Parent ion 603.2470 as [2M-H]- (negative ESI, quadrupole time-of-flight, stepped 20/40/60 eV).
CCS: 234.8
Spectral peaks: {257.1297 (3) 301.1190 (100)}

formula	C16H18N2O4
fragments	301.1190 C16H17N2O4-; 257.1297 C15H17N2O2-
rdbe	9
smiles	Cn1cc(C(=O)N2CCOCC2CC(=O)O)c2ccccc21
name	2-[4-(1-methyl-1H-indole-3-carbonyl)morpholin-3-yl]acetic acid
